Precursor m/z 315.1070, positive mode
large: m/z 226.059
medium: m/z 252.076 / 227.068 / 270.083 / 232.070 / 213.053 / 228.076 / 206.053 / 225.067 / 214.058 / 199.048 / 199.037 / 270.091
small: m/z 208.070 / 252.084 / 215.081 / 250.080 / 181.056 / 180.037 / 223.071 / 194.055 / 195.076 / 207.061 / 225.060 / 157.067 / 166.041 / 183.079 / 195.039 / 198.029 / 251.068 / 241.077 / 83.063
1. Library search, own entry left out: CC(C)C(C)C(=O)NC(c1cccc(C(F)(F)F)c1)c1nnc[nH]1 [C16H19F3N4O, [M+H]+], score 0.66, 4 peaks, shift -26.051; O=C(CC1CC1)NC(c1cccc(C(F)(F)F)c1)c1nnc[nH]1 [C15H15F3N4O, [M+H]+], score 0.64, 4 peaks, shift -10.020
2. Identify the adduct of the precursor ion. [M+H]+
3. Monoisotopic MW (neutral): 314.0991
4. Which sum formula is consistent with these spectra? C13H13F3N4O2
5. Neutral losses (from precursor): CH3NO (formamide (or NH3 + CO)) to 270.083
6. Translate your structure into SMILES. CC1OCCN(c2nc(C(F)(F)F)ccc2C#N)C1C(N)=O
7. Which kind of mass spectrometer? Bruker timsTOF Pro 2
8. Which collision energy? 40 eV
9. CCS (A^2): 161.7
